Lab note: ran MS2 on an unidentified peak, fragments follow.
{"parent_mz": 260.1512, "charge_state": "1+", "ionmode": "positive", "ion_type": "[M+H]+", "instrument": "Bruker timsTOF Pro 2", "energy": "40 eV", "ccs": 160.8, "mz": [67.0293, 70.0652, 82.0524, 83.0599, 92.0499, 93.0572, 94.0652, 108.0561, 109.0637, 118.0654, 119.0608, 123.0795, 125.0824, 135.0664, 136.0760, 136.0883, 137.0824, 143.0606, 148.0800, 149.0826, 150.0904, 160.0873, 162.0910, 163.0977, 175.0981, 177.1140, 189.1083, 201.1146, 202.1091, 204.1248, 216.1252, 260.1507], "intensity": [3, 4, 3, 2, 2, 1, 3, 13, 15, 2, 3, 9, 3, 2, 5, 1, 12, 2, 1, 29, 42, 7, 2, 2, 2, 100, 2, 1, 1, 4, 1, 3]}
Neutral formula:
C13H17N5O
What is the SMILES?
Cc1cc(N2CCCC2c2cc(C)on2)nc(N)n1
Compound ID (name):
4-methyl-6-[2-(5-methyl-1,2-oxazol-3-yl)pyrrolidin-1-yl]pyrimidin-2-amine
